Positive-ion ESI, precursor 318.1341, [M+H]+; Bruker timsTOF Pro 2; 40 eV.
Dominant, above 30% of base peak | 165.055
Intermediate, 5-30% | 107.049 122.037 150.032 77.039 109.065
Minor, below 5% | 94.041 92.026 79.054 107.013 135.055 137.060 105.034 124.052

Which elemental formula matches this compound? C17H19NO5
Identify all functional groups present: amide; methoxy; benzene ring
Translate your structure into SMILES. COc1cc(NC(=O)c2cc(OC)ccc2OC)cc(OC)c1
